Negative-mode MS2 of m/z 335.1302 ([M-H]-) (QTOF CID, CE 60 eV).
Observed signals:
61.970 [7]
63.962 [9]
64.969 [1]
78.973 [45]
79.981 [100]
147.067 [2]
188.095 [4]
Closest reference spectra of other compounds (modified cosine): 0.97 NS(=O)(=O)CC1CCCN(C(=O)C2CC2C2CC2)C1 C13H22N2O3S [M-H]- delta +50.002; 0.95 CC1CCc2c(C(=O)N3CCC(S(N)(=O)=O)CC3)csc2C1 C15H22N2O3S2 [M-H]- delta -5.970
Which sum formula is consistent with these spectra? C14H20N6O2S
Substance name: 1-[6-(3,5-dimethyl-1H-pyrazol-1-yl)pyridazin-3-yl]piperidine-4-sulfonamide
Structure, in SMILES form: Cc1cc(C)n(-c2ccc(N3CCC(S(N)(=O)=O)CC3)nn2)n1
